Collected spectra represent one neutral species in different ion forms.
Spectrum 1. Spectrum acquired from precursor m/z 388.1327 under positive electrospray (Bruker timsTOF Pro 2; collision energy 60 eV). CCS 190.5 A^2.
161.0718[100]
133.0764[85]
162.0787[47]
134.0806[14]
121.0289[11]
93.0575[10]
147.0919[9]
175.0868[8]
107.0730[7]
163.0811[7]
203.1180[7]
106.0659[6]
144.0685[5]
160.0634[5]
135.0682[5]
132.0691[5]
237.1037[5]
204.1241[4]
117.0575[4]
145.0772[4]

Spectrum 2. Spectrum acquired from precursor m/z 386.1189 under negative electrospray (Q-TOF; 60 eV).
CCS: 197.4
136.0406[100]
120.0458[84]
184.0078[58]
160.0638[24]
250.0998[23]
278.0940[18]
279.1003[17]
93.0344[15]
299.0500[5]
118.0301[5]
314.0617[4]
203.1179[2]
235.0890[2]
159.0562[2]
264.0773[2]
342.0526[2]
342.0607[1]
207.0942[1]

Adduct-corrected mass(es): 387.1254 from 388.1327 as [M+H]+, 387.1262 from 386.1189 as [M-H]-.
Question: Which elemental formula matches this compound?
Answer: C19H21N3O4S
Question: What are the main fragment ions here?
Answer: from the [M+H]+ precursor, 175.0868 C10H11N2O+, 161.0718 C9H9N2O+, 147.0919 C9H11N2+, 133.0764 C8H9N2+, 93.0575 C6H7N+
Question: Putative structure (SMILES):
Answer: CCCN1C(=O)CCc2cc(NS(=O)(=O)c3ccc(C(N)=O)cc3)ccc21
